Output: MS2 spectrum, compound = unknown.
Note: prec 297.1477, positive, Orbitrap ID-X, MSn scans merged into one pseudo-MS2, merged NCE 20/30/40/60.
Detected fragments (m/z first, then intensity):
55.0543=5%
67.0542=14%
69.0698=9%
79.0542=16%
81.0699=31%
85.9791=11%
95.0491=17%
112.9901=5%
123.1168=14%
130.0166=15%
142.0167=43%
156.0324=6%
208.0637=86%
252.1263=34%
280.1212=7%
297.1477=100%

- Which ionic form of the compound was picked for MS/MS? [M+H]+
- Precursor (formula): C14H22ClN4O+
- Peak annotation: 252.1263 C13H19ClN3+; 208.0637 C10H11ClN3+; 142.0167 C5H5ClN3+; 95.0491 C6H7O+; 81.0699 C6H9+
- Which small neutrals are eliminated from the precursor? CH3NO (formamide (or NH3 + CO)) to 252.1263
- Give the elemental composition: C14H21ClN4O
- In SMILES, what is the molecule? O=C(N)C(C)(C)CC1CCCN(c2ncncc2Cl)C1
